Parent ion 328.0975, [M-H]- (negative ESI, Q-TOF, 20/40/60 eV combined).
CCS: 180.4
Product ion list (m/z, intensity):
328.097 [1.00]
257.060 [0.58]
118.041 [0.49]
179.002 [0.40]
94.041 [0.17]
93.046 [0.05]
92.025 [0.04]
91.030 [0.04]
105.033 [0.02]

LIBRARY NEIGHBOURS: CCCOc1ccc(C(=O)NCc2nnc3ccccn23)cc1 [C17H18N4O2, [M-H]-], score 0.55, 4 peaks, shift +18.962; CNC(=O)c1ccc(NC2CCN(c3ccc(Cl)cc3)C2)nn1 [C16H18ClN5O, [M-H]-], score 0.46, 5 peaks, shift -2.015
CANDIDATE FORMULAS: C16H16ClN5O (+1.3 ppm), C18H16FNO4 (-4.7 ppm), C15H17F2NO5 (-8.2 ppm), C16H21ClFNOS (+9.5 ppm); 61 CHNOPSFCl formulas within 10 ppm
FORMULA: C16H16ClN5O
SMILES: CCNC(=O)c1cc(Cl)ccc1NCc1cn2cccnc2n1
